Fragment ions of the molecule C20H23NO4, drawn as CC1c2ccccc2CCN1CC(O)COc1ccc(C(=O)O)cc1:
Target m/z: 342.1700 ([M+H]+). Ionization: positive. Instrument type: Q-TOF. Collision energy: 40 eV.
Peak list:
mz = [86.061,91.055,105.071,119.086,129.071,131.086,133.102,151.040,158.097,160.113,177.055,204.139,224.093,342.171]
intensity = [0.12,0.38,0.40,0.16,0.20,1.00,0.33,0.22,0.12,0.28,0.15,0.15,0.33,0.29]
label = ["C4H8NO+","C7H7+","C8H9+","C9H11+","C10H9+","C10H11+","C10H13+","C8H7O3+","C11H12N+","C11H14N+","C10H9O3+","C13H18NO+","C11H14NO4+","C20H24NO4+"]
